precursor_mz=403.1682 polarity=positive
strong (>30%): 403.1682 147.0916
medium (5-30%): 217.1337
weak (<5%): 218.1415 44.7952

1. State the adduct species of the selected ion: [M+H]+
2. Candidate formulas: C19H28FO6P (+0.4 ppm), C21H26N2O4S (-1.0 ppm), C14H29ClFN4O4P (+2.6 ppm), C12H25F3N8S2 (+3.4 ppm); 68 CHNOPSFCl formulas within 5 ppm
3. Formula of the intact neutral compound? C21H26N2O4S
4. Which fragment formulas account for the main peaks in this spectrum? 218.1415 C13H18N2O+, 217.1337 C13H17N2O+, 147.0916 C9H11N2+
5. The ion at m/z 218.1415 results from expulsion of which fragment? C8H9O3S
6. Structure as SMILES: COc1ccc(S(=O)(=O)Nc2ccc3c(c2)CCCN3C(=O)C(C)C)cc1C
7. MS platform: Orbitrap ID-X
8. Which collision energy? 20% (normalized)
